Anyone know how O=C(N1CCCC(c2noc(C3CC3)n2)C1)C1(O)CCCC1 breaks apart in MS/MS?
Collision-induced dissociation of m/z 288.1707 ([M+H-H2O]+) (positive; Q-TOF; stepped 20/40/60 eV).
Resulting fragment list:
strong [30-100%]	95.049 [C6H7O+] 194.130 [C10H16N3O+] 288.171 [C16H22N3O2+]
medium [5-30%]	65.039 [C5H5+] 67.054 [C5H7+] 126.103 [C6H12N3+] 220.142 [C12H18N3O+]
CCS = 166.6
